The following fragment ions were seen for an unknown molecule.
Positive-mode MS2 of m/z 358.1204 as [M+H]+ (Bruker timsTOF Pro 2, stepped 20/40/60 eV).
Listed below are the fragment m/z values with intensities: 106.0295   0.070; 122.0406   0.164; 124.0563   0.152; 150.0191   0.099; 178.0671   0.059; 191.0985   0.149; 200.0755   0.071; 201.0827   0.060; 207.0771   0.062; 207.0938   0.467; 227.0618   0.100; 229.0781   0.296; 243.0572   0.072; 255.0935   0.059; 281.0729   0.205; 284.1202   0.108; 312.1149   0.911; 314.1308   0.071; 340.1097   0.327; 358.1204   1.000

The [M+H]+ assignment implies a neutral mass of 358.1204 - 1.0073 = 357.1131 Da.
At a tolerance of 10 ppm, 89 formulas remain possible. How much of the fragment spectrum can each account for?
C9H18F2N7O4P +1.5 ppm, 94%
C12H24ClN3O5S +1.7 ppm, 89%
C18H16FN3O4 +1.8 ppm, 97%
C11H24N3O6PS +2.2 ppm, 89%
Assigned: C18H16FN3O4; ppm error +1.8; rings + double bonds 12.
Peak-by-peak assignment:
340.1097 C18H15FN3O3+, loss of water (H2O)
312.1149 C17H15FN3O2+, loss of formic acid (or H2O + CO) (CH2O2)
281.0729 C16H10FN2O2+, loss of C2H7NO2
207.0938 C11H12FN2O+, loss of C7H5NO3
122.0406 C7H5FN+, loss of C11H12N2O4
Likely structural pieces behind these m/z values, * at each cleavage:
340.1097 *C(=O)c1ccc(C(=O)N(C)C2CCN(c3ccccc3F)C2=O)cn1
312.1149 *c1ccc(C(=O)N(C)C2CCN(c3ccccc3F)C2=O)cn1
207.0938 *N(C)C1CCN(c2ccccc2F)C1=O
122.0406 *CN(*)c1ccccc1F
Formula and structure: C18H16FN3O4; CN(C(=O)c1ccc(C(=O)O)nc1)C1CCN(c2ccccc2F)C1=O
